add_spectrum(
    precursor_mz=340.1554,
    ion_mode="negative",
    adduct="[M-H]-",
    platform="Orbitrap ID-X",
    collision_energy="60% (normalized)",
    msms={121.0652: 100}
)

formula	C20H23NO4
smiles	COC(=O)c1cccc(NC(=O)CCCOc2ccc(C)cc2C)c1
